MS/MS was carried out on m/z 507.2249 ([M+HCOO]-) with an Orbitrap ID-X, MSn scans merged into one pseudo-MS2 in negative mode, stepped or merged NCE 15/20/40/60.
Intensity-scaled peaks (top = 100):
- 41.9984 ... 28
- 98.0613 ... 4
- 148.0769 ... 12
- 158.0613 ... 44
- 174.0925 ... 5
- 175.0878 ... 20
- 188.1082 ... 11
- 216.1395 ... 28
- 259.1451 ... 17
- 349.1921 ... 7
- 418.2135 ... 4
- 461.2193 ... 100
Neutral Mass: 462.2267
Formula: C26H30N4O4
Fragments: 461.2193 C26H29N4O4-, 259.1451 C15H19N2O2-, 216.1395 C14H18NO-, 188.1082 C12H14NO-, 175.0878 C10H11N2O-, 158.0613 C10H8NO-, 148.0769 C9H10NO-, 41.9984 CNO-
Smiles: Cc1cc(C)cc(C(=O)N2CCCC(C(=O)NCc3cccc(C4(C)NC(=O)NC4=O)c3)C2)c1
